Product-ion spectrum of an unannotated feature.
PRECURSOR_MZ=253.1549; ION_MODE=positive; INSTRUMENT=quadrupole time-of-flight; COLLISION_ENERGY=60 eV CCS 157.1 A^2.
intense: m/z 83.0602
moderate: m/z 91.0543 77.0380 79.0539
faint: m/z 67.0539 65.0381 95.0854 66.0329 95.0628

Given [M+H]+, one obtains M = 253.1549 - 1.0073 = 252.1476 Da.
We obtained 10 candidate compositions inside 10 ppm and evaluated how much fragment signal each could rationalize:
C13H20N2O3 +0.9 ppm, 99%
C11H22F2N2S +1.8 ppm, 79%
C7H21N6O2P +5.0 ppm, 79%
C11H17FN6 -8.9 ppm, 99%
C13H20F4 -9.9 ppm, 4%
Product-ion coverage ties C13H20N2O3 with C11H17FN6; formula assigned as C13H20N2O3 (+0.9 ppm, RDBE 5).
How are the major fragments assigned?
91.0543 C7H7+, loss of C6H14N2O3
83.0602 C4H7N2+, loss of C9H14O3
79.0539 C6H7+, loss of C7H14N2O3
77.0380 C6H5+, loss of C7H16N2O3
67.0539 C5H7+, loss of C8H14N2O3
Structure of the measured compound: 2-methyl-2-(4-methyl-1H-pyrazol-1-yl)-3-(oxan-4-yl)propanoic acid, C13H20N2O3, Cc1cnn(C(C)(CC2CCOCC2)C(=O)O)c1.
